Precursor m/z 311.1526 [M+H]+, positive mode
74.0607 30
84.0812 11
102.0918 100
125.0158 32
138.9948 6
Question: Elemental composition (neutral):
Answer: C16H23ClN2O2
Question: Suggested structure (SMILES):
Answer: CC(C)(CNC(=O)N1CCCOCC1)c1ccccc1Cl
Question: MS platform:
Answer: Bruker timsTOF Pro 2
Question: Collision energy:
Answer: 40 eV
Question: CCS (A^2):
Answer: 167.3
